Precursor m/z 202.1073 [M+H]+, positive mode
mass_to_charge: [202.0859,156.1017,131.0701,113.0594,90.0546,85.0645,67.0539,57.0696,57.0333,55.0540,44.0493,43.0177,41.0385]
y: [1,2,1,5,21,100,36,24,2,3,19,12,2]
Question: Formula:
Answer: C9H15NO4
Question: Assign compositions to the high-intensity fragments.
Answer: 85.0645 C5H9O+, 67.0539 C5H7+, 57.0696 C4H9+
Question: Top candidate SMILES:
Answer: N(C(=O)C1CCOCC1)C(C)C(=O)O
Question: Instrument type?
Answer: Orbitrap ID-X
Question: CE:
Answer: NCE 30%
